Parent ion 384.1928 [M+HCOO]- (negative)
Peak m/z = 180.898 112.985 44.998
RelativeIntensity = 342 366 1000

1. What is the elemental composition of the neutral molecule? C20H25N3O2
2. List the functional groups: amide, benzene ring, pyridine, piperidine
3. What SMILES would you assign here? Cc1ccccc1OCC(=O)NCC1CCN(c2ccncc2)CC1
4. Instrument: Orbitrap ID-X
5. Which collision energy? merged NCE 15/20/60
